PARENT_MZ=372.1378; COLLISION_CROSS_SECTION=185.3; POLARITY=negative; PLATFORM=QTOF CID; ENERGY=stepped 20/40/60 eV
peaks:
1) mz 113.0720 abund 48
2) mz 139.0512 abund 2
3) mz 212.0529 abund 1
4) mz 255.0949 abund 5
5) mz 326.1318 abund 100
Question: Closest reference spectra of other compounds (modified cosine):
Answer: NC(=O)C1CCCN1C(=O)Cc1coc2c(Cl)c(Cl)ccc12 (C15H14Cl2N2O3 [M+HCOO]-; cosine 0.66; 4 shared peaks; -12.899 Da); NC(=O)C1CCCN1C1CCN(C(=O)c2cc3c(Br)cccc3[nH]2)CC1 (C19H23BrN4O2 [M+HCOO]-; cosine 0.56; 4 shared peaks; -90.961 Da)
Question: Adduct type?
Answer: [M+HCOO]-
Question: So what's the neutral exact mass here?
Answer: 327.1394
Question: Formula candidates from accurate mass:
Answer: C15H19F2N3O3 (+0.5 ppm), C17H23ClFNO2 (-1.6 ppm), C10H20ClF2N7O (+3.1 ppm), C12H26ClN3O3S (+3.8 ppm), C9H22ClN7O4 (-7.9 ppm); 41 CHNOPSFCl formulas within 10 ppm
Question: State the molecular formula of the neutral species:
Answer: C15H19F2N3O3
Question: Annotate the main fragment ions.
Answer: 326.1318 C15H18F2N3O3-; 255.0949 C12H13F2N2O2-; 113.0720 C5H9N2O-
Question: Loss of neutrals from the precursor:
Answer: CH2O2 (formic acid from the adduct) to 326.1318
Question: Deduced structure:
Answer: CC(NC(=O)N1CCNC(=O)CC1)c1ccc(OC(F)F)cc1
